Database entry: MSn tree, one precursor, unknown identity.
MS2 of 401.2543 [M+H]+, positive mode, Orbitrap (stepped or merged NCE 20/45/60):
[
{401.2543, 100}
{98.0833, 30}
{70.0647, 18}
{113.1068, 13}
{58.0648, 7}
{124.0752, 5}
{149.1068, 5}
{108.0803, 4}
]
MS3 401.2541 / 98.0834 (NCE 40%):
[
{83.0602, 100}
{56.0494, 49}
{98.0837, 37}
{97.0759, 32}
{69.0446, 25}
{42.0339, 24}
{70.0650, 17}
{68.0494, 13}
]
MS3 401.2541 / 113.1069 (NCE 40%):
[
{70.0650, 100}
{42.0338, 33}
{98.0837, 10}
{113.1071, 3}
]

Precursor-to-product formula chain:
C22H33N4O3+, minus C17H23N2O3 gives C5H10N2+
C22H33N4O3+, minus C16H20N2O3 gives C6H13N2+
1. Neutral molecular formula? C22H32N4O3
2. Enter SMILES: CN1CCN(CC#CCOC2CCN(C(=O)c3noc4c3CCCC4)CC2)CC1
